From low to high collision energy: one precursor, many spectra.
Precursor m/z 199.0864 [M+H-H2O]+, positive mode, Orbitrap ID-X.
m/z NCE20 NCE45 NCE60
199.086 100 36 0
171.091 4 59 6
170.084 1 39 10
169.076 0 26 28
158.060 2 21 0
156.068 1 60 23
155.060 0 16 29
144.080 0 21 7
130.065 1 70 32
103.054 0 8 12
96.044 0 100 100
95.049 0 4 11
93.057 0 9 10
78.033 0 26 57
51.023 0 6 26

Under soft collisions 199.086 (C12H11N2O+) leads; under hard collisions 96.044 (C5H6NO+) leads.
fragments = 171.091 C11H11N2+, 170.084 C11H10N2+, 169.076 C11H9N2+, 156.068 C10H8N2+, 155.060 C10H7N2+, 96.044 C5H6NO+, 93.057 C6H7N+, 78.033 C5H4N+
formula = C12H12N2O2
smiles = Cc1cc(C(=O)O)c(C)n1-c1ccccn1
